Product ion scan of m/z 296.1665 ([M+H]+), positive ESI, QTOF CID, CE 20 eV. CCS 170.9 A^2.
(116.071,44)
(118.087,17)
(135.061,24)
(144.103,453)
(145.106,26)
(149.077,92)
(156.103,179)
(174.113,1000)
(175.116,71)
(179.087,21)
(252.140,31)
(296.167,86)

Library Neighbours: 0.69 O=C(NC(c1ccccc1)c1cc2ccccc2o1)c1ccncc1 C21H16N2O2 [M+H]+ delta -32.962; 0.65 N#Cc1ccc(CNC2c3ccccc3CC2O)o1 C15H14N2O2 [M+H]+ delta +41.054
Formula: C16H22FNO3
Fragments: 174.113 C8H16NO3+, 156.103 C8H14NO2+, 144.103 C7H14NO2+
Smiles: CCOC(=O)CN(C)C1CCOC(c2ccc(F)cc2)C1
